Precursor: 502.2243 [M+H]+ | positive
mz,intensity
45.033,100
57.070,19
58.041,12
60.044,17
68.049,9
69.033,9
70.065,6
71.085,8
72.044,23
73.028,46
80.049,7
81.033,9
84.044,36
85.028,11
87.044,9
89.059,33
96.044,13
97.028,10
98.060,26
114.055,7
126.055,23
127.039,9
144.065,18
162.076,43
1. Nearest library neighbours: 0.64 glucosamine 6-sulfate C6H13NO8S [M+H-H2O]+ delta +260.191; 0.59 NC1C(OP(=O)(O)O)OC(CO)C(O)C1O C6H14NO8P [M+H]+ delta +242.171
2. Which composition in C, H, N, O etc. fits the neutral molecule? C18H35N3O13
3. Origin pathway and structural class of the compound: Carbohydrates / Polyols
4. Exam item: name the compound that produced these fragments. D-Glucosaminide
5. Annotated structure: NC1C(OC2C(CO)OC(OC3C(CO)OC(O)C(N)C3O)C(N)C2O)OC(CO)C(O)C1O
6. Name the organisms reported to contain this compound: Mycosphaerella pinodes
7. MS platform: Orbitrap ID-X
8. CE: NCE 60
